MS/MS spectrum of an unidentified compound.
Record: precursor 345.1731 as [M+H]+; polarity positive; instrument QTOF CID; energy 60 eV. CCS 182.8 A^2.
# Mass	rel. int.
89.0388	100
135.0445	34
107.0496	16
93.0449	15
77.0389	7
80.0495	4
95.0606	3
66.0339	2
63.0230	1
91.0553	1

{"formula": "C18H21FN4O2", "smiles": "O=C(NCC1CC(F)CN1Cc1cncnc1)c1cccc(CO)c1", "name": "N-{[(2S,4S)-4-fluoro-1-[(pyrimidin-5-yl)methyl]pyrrolidin-2-yl]methyl}-3-(hydroxymethyl)benzamide"}
